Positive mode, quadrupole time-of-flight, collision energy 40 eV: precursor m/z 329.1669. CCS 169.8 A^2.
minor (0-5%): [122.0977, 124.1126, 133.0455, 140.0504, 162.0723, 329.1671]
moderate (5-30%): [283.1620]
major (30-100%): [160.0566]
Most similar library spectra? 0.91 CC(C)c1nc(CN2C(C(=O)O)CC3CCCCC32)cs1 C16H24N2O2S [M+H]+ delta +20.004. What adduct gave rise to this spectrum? [M+H]+. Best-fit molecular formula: C19H21FN2O2. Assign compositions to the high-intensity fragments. 283.1620 C18H20FN2+; 160.0566 C10H7FN+. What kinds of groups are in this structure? carboxylic acid; tertiary amine; benzene ring; pyridine; pyrrolidine; aryl fluoride. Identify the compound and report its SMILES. O=C(O)C1CC2CCCCC2N1Cc1cc(F)cc2cccnc12.
